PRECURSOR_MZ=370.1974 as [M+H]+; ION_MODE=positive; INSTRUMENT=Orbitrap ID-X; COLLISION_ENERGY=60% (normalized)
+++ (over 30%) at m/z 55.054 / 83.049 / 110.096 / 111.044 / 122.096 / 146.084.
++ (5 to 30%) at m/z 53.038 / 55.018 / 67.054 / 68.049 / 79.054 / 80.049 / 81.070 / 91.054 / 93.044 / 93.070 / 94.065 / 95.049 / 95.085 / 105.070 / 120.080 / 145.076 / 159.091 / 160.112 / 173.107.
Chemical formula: C18H23N7O2
Structural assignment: O=C(NCC12CCCC1CN(c1ccc3nnnn3n1)C2)C1=CCOCC1
